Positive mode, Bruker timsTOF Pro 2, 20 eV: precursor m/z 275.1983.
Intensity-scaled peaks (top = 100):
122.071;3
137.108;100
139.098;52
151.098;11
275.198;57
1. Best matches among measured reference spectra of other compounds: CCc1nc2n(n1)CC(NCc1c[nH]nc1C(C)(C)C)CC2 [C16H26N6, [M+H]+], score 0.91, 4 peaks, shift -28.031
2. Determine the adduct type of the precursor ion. [M+H]+
3. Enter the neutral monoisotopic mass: 274.1906
4. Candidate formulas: C14H22N6 (+1.6 ppm), C11H23FN6O (-2.6 ppm), C13H26N2O4 (+6.4 ppm), C18H26O2 (-8.2 ppm); 6 CHNOPSFCl formulas within 10 ppm
5. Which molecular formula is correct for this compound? C14H22N6
6. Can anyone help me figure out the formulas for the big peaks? 151.098 C7H11N4+; 139.098 C6H11N4+; 137.108 C8H13N2+
7. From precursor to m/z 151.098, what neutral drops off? C7H12N2
8. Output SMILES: CC(C)(C)c1n[nH]cc1CNC1CCc2ncnn2C1
